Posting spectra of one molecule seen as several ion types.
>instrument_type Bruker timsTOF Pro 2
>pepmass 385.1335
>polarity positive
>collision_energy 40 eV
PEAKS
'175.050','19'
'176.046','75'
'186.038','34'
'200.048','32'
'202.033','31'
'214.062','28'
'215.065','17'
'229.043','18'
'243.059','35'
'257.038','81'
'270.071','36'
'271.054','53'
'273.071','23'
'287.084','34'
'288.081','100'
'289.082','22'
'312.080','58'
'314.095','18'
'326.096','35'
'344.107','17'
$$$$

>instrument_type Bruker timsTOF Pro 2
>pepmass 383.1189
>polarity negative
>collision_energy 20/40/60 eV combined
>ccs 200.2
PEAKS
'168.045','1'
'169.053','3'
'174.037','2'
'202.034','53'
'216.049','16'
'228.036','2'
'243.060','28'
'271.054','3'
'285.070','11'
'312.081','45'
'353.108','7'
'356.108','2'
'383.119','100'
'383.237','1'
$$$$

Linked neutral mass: 384.1262 from 385.1335 as [M+H]+, 384.1262 from 383.1189 as [M-H]-
Molecular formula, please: C19H20N4O3S
Can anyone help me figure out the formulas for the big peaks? from the [M+H]+ precursor, 312.080 C16H14N3O2S+; 288.081 C14H14N3O2S+; 271.054 C14H11N2O2S+; 257.038 C13H9N2O2S+; 176.046 C8H6N3O2+
Give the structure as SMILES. CC(=O)N1CC(NC(=O)c2cc(-c3cc(C)sc3C)nc3onc(C)c23)C1
